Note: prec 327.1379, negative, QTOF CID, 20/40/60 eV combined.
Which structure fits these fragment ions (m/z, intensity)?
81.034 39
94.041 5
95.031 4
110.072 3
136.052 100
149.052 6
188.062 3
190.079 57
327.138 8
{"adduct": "[M-H]-", "formula": "C16H17FN6O", "smiles": "Cc1n[nH]c(C)c1NC(=O)Nc1ccnn1Cc1ccc(F)cc1"}
